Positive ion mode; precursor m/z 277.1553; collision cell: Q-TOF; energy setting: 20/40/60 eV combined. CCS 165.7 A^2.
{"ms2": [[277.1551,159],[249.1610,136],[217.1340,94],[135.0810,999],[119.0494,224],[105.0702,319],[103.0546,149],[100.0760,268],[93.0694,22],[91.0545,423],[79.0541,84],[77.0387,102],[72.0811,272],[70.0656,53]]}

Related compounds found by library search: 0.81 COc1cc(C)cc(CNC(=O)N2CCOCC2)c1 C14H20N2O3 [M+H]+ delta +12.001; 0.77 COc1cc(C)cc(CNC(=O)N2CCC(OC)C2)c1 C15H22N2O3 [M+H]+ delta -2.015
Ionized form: [M+H-NH3]+
Computed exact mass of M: 293.1739
What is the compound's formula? C15H23N3O3
Proposed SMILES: COCc1ccc(CNC(=O)NCC(C)(C)C(N)=O)cc1
